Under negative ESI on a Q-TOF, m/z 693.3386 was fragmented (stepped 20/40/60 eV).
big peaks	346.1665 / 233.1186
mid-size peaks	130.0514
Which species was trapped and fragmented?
[2M-H]-
Write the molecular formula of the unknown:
C19H25NO5
Groups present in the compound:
carboxylic acid, amide, benzene ring, morpholine
Deduced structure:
O=C(O)C1COCCN1C(=O)CCc1cccc(OC2CCCC2)c1
